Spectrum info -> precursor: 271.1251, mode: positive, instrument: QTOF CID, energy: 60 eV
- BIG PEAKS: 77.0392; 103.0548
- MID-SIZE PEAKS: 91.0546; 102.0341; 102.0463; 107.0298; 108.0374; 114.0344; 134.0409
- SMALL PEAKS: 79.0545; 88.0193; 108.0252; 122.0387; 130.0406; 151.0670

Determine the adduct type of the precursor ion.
[M+H]+
Write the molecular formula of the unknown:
C16H15FN2O
Which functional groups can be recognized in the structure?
alcohol; secondary amine; nitrile; benzene ring; aryl fluoride
Best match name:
2-fluoro-5-({[(1S)-2-hydroxy-1-phenylethyl]amino}methyl)benzonitrile
Q: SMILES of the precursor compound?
N#Cc1cc(CNC(CO)c2ccccc2)ccc1F
